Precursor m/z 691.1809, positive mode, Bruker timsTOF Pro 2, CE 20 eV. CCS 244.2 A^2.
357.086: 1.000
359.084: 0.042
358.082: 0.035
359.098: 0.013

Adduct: [2M+Na]+
Formula: C14H17F3N2O2S
Precursor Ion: C28H34F6N4NaO4S2+
